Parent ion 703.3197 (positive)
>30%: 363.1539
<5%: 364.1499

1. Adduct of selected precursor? [2M+Na]+
2. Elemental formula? C17H20N6O2
3. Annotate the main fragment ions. 363.1539 C17H20N6NaO2+
4. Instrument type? Bruker timsTOF Pro 2
5. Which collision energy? 20 eV
6. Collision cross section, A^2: 245.2
